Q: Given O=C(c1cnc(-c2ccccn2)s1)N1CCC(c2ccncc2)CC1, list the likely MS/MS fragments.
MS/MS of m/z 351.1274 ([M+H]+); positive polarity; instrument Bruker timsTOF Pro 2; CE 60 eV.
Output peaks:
78.034 8
117.058 9
118.065 12
120.081 67
130.065 20
144.081 9
161.017 100
189.012 12
